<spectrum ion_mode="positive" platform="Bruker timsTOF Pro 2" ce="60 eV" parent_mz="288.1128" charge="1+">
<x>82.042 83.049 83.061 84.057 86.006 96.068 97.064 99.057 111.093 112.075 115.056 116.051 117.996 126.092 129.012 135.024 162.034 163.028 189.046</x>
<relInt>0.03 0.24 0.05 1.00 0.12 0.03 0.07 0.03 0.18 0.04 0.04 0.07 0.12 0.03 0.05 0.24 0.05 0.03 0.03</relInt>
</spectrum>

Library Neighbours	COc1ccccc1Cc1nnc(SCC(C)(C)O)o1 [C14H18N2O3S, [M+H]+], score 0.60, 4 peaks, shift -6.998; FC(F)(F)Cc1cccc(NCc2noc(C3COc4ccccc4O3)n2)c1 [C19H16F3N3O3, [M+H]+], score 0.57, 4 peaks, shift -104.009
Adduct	[M+H]+
Candidate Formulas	C10H17N5O3S (+1.1 ppm), C8H19FN3O5P (+3.1 ppm), C8H22N3O4PS (-4.7 ppm), C7H15F2N5O5 (+4.9 ppm), C12H18ClN3O3 (+6.5 ppm); 32 CHNOPSFCl formulas within 10 ppm
Formula	C10H17N5O3S
Precursor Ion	C10H18N5O3S+
Smiles	CC(C)N1CCC(NS(=O)(=O)c2cnnn2C)C1=O
Name	1-methyl-N-[2-oxo-1-(propan-2-yl)pyrrolidin-3-yl]-1H-1,2,3-triazole-5-sulfonamide
